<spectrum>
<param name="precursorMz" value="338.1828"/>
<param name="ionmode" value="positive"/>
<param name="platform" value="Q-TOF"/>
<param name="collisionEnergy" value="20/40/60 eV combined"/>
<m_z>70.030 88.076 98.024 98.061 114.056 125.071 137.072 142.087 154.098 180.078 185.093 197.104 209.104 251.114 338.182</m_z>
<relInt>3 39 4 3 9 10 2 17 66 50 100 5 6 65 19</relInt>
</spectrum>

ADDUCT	[M+H]+
NEUTRAL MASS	337.1750
FORMULA	C15H23N5O4
FRAGMENTS	251.114 C11H15N4O3+, 185.093 C8H13N2O3+, 180.078 C8H10N3O2+, 154.098 C7H12N3O+, 142.087 C7H12NO2+, 125.071 C6H9N2O+, 114.056 C5H8NO2+, 88.076 C4H10NO+
GROUPS	amide; urea; morpholine; pyrrolidine
SMILES	Cc1noc(C2CCN(C(=O)NCCC(=O)N3CCOCC3)C2)n1
